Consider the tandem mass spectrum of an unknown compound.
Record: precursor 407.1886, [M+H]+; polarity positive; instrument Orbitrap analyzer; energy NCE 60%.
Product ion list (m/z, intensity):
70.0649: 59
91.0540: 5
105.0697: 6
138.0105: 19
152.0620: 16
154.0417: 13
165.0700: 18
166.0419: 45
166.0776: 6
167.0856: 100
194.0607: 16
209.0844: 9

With [M+H]+ as the ion type, we get M = 407.1886 - 1.0073 = 406.1813.
Of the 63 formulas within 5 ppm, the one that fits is C25H27ClN2O (+0.3 ppm, RDBE 13).
Candidate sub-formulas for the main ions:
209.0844 C11H14ClN2+, loss of C14H14O
167.0856 C13H11+, loss of C12H17ClN2O
166.0776 C13H10+, loss of C12H18ClN2O
166.0419 C9H9ClN+, loss of C16H19NO
165.0700 C13H9+, loss of C12H19ClN2O
154.0417 C8H9ClN+, loss of C17H19NO
138.0105 C7H5ClN+, loss of C18H23NO
105.0697 C8H9+, loss of C17H19ClN2O
70.0649 C4H8N+, loss of C21H20ClNO
Here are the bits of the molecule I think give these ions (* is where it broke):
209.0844 *CN1CCN(c2cccc(Cl)c2)CC1
167.0856 *C(c1ccccc1)c1ccccc1
166.0776 *C(c1ccccc1)c1ccccc1
165.0700 *C(c1ccccc1)c1ccccc1
Record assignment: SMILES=OC(CN1CCN(c2cccc(Cl)c2)CC1)C(c1ccccc1)c1ccccc1; formula=C25H27ClN2O
Class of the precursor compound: Benzene and substituted derivatives / Diphenylmethanes
